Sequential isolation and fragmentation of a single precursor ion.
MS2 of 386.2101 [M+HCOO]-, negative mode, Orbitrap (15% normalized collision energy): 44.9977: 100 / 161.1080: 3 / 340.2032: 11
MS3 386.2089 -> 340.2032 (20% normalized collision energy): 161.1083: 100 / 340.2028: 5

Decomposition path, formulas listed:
C21H28N3O4- -(CH2O2)-> C20H26N3O2-
Question: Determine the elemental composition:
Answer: C20H27N3O2
Question: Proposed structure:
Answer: O=C(Nc1ccccc1N1CCCC1)NC1C2CCOC2C12CCC2
